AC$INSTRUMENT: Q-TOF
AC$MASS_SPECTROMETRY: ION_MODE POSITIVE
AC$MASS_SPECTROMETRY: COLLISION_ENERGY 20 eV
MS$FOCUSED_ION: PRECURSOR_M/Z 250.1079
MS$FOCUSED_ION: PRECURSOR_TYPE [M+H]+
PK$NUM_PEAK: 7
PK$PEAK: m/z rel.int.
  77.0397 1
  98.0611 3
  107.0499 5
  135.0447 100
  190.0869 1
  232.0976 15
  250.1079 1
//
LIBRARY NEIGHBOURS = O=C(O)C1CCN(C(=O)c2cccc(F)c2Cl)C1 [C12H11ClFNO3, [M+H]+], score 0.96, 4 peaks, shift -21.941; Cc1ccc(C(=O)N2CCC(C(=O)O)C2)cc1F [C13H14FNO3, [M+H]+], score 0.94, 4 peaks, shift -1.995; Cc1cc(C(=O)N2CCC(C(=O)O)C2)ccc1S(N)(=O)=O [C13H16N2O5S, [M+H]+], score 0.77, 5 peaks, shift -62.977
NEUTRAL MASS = 249.1001
CANDIDATE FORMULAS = C13H15NO4 (+2.1 ppm), C14H11N5 (-3.3 ppm), C7H16N5O3P (+6.2 ppm), C14H16FNS (+7.5 ppm), C11H12FN5O (-7.9 ppm); 10 CHNOPSFCl formulas within 10 ppm
FORMULA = C13H15NO4
FRAGMENTS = 232.0976 C13H14NO3+; 135.0447 C8H7O2+; 107.0499 C7H7O+; 98.0611 C5H8NO+
SMILES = COc1cccc(C(=O)NC2(CC(=O)O)CC2)c1
NAME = 2-[1-(3-methoxybenzamido)cyclopropyl]acetic acid
